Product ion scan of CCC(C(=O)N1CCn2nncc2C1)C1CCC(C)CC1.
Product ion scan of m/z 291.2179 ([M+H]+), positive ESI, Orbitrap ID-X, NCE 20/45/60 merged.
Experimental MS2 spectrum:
[41.0385, 2] <C3H5+>
[54.0336, 3] <C3H4N+>
[55.0540, 42] <C4H7+>
[56.0492, 2] <C3H6N+>
[57.0696, 8] <C4H9+>
[69.0696, 13] <C5H9+>
[80.0491, 8] <C5H6N+>
[83.0852, 42] <C6H11+>
[97.1009, 15] <C7H13+>
[125.0818, 5] <C5H9N4+>
[291.2181, 100] <C16H27N4O+>
